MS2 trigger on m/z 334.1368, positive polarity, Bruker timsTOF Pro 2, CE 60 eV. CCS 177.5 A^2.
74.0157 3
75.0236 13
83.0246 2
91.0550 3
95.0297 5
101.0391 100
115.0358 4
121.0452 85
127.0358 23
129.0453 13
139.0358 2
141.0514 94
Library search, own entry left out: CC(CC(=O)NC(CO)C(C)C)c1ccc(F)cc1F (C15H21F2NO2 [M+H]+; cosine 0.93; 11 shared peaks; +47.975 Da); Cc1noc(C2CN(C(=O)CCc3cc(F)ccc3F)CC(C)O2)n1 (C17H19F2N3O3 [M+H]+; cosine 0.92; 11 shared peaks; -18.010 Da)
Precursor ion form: [M+H]+
Which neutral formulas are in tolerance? C17H17F2N3O2 (+1.9 ppm), C20H16FN3O (+5.4 ppm), C14H21F2N3O2S (-8.2 ppm); 54 CHNOPSFCl formulas within 10 ppm
What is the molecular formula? C17H17F2N3O2
Which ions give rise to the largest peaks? 141.0514 C8H7F2+; 127.0358 C7H5F2+; 121.0452 C8H6F+; 115.0358 C6H5F2+; 101.0391 C8H5+; 95.0297 C6H4F+
Output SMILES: CCCc1nc(-c2noc(CC(C)c3ccc(F)cc3F)n2)co1
